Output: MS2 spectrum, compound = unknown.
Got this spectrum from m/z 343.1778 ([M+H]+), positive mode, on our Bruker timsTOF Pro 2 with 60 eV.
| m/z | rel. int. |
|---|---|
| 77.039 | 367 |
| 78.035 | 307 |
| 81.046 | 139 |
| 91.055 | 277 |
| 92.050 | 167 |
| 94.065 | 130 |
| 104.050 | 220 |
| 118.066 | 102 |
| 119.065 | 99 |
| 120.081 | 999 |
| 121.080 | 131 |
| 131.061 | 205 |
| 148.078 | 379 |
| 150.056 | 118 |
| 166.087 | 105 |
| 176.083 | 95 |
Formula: C18H22N4O3
Smiles: COc1ccc(N(C)C(=O)c2ccc(N3CCCC3)nn2)cc1OC
